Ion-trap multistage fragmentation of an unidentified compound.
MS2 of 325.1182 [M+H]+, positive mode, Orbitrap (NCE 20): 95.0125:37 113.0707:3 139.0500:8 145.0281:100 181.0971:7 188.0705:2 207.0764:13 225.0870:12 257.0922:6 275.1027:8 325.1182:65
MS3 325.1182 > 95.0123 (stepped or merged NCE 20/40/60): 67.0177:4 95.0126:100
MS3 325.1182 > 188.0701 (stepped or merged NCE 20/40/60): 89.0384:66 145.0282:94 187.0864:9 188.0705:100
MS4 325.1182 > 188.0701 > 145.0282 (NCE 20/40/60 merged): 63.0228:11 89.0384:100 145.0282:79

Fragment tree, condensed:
C18H17N2O4+ -(C13H14N2O2)-> C5H3O2+
C18H17N2O4+ -(C7H7NO2)-> C11H10NO2+ -(C2H5N)-> C9H5O2+
Best-fit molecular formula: C18H16N2O4. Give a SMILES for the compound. O=C(c1ccco1)N1CCN(C(=O)c2cc3ccccc3o2)CC1.
